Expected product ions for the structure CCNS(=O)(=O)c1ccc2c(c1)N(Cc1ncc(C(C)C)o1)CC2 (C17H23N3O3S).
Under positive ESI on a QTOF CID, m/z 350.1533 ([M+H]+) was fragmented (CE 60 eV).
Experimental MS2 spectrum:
5-30%	110.060,117.058,118.065,125.071,239.086
>30%	130.066,131.074
